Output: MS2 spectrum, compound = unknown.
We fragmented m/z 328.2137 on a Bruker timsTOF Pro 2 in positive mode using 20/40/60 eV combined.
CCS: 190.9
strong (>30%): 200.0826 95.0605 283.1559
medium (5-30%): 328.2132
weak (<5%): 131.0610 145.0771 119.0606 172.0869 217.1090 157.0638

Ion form [M+H]+; neutral M computed as 328.2137 - 1.0073 = 327.2064.
Only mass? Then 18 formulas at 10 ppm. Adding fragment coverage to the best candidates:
C10H27ClFN9 +0.7 ppm, 71%
C18H25N5O +1.6 ppm, 100%
C15H26FN5O2 -1.9 ppm, 46%
C10H29N7O3S +3.6 ppm, 73%
C13H25F4N5 +5.5 ppm, 72%
Formula C18H25N5O matches the most product ion signal (+1.6 ppm, 9 rings plus double bonds).
Fragment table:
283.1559 C16H19N4O+, loss of dimethylamine or ethylamine (C2H7N)
200.0826 C11H10N3O+, loss of C7H16N2
95.0605 C5H7N2+, loss of C13H19N3O
Fragment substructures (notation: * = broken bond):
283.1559 *C(CNC(=O)c1ccc(-n2nc(C)cc2C)nc1)C1CC1
200.0826 *C(=O)c1ccc(-n2nc(C)cc2C)nc1
95.0605 *n1nc(C)cc1C
Structure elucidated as Cc1cc(C)n(-c2ccc(C(=O)NCC(C3CC3)N(C)C)cn2)n1; its formula is C18H25N5O.
